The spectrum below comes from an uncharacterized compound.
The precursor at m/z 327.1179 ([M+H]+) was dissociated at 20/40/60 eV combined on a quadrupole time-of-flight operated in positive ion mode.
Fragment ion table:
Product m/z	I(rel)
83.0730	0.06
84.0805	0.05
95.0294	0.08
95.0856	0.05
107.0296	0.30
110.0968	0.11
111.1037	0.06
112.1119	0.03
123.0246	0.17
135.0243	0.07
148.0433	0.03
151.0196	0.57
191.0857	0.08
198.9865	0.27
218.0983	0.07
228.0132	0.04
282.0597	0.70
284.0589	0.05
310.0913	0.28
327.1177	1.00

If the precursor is [M+H]+, then M = 327.1179 - 1.0073 = 326.1106 Da.
Mass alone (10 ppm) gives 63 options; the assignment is C15H19FN2O3S, error +1.8 ppm, RDBE 7.
Diagnostic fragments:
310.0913 C15H17FNO3S+, loss of ammonia (H3N)
282.0597 C13H13FNO3S+, loss of C2H7N
198.9865 C8H4FO3S+, loss of C7H16N2
110.0968 C7H12N+, loss of C8H8FNO3S
107.0296 C7H4F+, loss of C8H16N2O3S
These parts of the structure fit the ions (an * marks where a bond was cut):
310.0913 *CCC1CCCCN1S(=O)(=O)c1cc2cc(F)ccc2o1
282.0597 *C1CCCCN1S(=O)(=O)c1cc2cc(F)ccc2o1
198.9865 *S(=O)(=O)c1cc2cc(F)ccc2o1
110.0968 *CCC1CCCCN1*
The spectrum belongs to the C15H19FN2O3S compound NCCC1CCCCN1S(=O)(=O)c1cc2cc(F)ccc2o1.
